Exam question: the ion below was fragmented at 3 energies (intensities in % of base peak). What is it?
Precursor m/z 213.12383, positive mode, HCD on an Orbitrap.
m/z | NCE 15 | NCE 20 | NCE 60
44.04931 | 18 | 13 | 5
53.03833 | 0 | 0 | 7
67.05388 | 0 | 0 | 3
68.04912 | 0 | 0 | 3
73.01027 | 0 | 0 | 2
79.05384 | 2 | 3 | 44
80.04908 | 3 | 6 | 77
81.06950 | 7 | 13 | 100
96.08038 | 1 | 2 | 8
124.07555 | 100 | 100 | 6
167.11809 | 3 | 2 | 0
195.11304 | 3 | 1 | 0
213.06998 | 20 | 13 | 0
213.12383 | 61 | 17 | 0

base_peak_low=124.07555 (C7H10NO+); base_peak_high=81.06950 (C6H9+)
What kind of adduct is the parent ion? [M+H]+
Identify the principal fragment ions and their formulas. 124.07555 C7H10NO+, 81.06950 C6H9+, 80.04908 C5H6N+, 79.05384 C6H7+, 44.04931 C2H6N+
Give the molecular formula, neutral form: C10H16N2O3
Tentative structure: OC(=O)C(C)NC(=O)N1CC2CCC1C2
